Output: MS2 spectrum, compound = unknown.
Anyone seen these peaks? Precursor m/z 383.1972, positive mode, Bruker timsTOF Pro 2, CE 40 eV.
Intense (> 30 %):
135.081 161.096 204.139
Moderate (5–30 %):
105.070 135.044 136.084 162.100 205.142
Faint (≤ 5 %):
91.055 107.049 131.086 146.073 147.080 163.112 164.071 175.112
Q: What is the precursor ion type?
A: [M+H]+
Q: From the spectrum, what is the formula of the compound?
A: C22H26N2O4
Q: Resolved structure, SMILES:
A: COc1ccc2c(c1)CCCN(C(C)C(=O)NCc1ccc(C(=O)O)cc1)C2
Q: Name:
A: 4-{[2-(7-methoxy-2,3,4,5-tetrahydro-1H-2-benzazepin-2-yl)propanamido]methyl}benzoic acid
